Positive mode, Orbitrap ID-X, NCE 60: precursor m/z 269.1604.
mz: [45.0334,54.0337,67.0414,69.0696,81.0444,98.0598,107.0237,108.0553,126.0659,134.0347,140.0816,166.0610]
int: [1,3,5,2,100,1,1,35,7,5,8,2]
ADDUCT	[M+H]+
FORMULA	C12H20N4O3
FRAGMENTS	140.0816 C6H10N3O+; 134.0347 C6H4N3O+; 126.0659 C5H8N3O+; 108.0553 C5H6N3+; 81.0444 C4H5N2+
RDBE	5
SMILES	COCc1ccnc(NC(=O)NC(CO)C(C)C)n1
